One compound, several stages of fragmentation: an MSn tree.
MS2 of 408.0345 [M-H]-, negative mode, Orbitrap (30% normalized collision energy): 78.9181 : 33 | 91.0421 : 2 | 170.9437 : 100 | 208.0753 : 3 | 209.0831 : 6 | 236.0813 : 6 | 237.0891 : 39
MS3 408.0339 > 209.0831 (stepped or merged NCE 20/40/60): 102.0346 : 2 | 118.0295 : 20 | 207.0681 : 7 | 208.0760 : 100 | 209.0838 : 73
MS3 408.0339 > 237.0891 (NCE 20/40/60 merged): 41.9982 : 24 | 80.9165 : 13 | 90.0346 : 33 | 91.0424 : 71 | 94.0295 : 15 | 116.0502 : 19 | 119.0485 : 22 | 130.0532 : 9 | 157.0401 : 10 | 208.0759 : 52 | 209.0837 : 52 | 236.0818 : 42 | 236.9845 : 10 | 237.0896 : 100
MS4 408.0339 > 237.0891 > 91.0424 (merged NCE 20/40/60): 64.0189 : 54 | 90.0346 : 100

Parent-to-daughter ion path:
C20H15BrN3O2- -(C6H4BrN2O)-> C14H11NO-
C20H15BrN3O2- -(C6H4BrO)-> C14H11N3O- -(C8H6N2O)-> C6H5N-
1. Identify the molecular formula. C20H16BrN3O2
2. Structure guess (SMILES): O=C(NN=Cc1ccncc1)c1ccc(COc2ccccc2Br)cc1
